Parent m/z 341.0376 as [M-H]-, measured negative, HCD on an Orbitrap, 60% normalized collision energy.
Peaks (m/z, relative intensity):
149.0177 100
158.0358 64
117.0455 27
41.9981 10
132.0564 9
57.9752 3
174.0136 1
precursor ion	C12H13N4O4S2-
fragments	149.0177 C7H5N2S-; 41.9981 CNO-
formula	C12H14N4O4S2
groups	methoxy; aniline nitrogen; carbamate; thiol; benzene ring
smiles	SC(=NC(=O)OC)Nc1ccccc1NC(S)=NC(=O)OC
